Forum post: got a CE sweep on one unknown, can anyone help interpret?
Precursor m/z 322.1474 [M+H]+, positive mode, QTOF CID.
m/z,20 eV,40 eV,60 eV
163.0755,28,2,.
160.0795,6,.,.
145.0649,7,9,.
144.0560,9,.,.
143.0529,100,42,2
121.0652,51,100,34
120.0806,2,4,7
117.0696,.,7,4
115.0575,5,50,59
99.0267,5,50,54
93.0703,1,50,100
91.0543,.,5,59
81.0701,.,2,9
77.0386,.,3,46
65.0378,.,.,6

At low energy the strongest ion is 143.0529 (C7H11OS+), but at high energy 93.0703 (C7H9+) outgrows it.
Suggest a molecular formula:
C17H23NO3S
Canonical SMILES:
Cc1ccccc1C(CC(=O)O)NC(=O)CC1CCSCC1
